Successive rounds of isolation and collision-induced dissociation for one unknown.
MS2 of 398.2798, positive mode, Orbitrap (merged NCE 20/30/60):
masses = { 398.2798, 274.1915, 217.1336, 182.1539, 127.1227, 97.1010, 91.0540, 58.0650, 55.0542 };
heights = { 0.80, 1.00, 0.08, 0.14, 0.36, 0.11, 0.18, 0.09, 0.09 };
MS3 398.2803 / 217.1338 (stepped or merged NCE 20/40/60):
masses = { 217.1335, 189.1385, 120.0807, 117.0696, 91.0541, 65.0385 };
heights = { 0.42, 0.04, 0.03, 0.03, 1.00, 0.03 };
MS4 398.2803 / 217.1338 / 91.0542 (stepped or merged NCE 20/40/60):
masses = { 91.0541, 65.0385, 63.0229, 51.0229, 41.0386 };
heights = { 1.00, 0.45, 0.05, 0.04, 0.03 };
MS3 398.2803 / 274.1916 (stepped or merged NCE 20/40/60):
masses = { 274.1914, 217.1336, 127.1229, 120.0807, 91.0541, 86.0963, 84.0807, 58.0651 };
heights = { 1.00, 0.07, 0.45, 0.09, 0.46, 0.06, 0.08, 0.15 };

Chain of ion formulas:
C24H36N3O2+, minus C11H19NO gives C13H17N2O+, minus C6H10N2O gives C7H7+
C24H36N3O2+, minus C8H12O gives C16H24N3O+
1. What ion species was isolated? [M+H]+
2. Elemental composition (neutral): C24H35N3O2
3. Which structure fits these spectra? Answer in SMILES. O=C(CC1CCCCC1)N1CCCN(C2CCN(Cc3ccccc3)C2=O)CC1
